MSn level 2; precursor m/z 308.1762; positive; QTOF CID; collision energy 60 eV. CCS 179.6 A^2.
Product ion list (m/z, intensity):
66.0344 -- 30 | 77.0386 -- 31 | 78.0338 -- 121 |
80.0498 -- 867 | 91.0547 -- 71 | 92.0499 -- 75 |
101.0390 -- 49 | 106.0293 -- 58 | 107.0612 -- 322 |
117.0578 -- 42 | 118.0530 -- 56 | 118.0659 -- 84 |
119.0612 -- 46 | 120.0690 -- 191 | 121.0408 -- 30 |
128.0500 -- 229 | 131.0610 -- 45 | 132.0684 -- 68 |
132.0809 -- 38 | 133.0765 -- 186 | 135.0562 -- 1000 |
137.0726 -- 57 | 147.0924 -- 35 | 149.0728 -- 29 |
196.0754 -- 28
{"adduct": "[M+H]+", "formula": "C19H21N3O", "fragments": "135.0562 C7H7N2O+, 133.0765 C8H9N2+, 128.0500 C9H6N+, 120.0690 C7H8N2+, 118.0659 C8H8N+, 107.0612 C6H7N2+, 80.0498 C5H6N+, 78.0338 C5H4N+", "name": "N-(cyclopropylmethyl)-5-(2,3-dihydro-1H-indole-1-carbonyl)-N-methylpyridin-2-amine", "smiles": "C(C1CC1)N(C)c1ccc(C(=O)N2CCc3ccccc32)cn1"}
